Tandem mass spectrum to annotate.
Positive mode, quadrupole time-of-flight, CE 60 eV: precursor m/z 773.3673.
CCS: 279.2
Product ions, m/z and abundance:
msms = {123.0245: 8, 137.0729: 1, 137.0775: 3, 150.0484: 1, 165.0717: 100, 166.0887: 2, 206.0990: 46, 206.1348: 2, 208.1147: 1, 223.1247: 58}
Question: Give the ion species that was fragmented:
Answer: [2M+H]+
Question: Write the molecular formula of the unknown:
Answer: C22H24F2N2O2
Question: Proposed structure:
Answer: O=C(c1ccccc1F)N1CCC(NC2CCCOc3cc(F)ccc32)CC1
